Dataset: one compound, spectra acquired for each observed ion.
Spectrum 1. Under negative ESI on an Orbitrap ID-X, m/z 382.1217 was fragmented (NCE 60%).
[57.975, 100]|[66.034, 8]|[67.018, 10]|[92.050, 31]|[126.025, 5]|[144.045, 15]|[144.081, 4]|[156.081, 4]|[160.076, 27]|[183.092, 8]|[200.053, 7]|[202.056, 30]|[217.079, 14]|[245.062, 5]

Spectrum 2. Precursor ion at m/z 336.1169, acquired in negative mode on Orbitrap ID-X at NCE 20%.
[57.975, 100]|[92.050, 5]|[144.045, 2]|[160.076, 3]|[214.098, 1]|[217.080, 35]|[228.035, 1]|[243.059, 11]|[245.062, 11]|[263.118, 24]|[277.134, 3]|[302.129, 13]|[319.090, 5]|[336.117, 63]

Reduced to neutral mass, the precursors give 337.1235 from 382.1217 as [M+HCOO]-; 337.1242 from 336.1169 as [M-H]-.
1. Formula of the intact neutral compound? C19H19N3OS
2. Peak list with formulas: from the [M-H]- precursor, 263.118 C17H15N2O-, 245.062 C12H11N3OS-, 243.059 C13H11N2OS-, 217.080 C12H13N2S-, 57.975 CNS-
3. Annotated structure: CC1=C(C(=O)Nc2ccccc2)C(c2ccccc2)NC(=S)N1C
4. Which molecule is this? 1,6-dimethyl-N,4-diphenyl-2-thioxo-1,2,3,4-tetrahydropyrimidine-5-carboxamide
